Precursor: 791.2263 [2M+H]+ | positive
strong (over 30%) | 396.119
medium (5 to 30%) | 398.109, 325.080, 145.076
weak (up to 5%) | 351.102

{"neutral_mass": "395.1104", "formula": "C21H18FN3O2S", "fragments": "145.076 C9H9N2+", "groups": "amide, lactam, thioether, benzene ring, pyridine, aryl fluoride", "smiles": "O=C(Nc1ccc2ccccc2n1)C1CSC(Cc2ccccc2F)C(=O)N1", "instrument": "Bruker timsTOF Pro 2", "collision_energy": "stepped 20/40/60 eV", "ccs": "261.4"}
